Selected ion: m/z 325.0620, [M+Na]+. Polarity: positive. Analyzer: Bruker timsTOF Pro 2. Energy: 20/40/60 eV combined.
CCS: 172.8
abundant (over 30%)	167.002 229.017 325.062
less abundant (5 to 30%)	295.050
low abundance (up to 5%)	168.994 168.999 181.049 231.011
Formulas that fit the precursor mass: C15H14N2O3S (+0.9 ppm), C9H17Cl2FN4O2 (+5.0 ppm), C11H14N2O8 (-7.4 ppm), C15H14F4S (-8.1 ppm); 60 CHNOPSFCl formulas within 10 ppm. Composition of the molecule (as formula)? C15H14N2O3S. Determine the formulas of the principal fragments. 229.017 C10H8NNaO2S+, 181.049 C10H8NNaO+, 167.002 C5H6NNaO2S+. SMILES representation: Cc1cc(CS(=O)Cc2cc(-c3ccccc3)on2)no1.
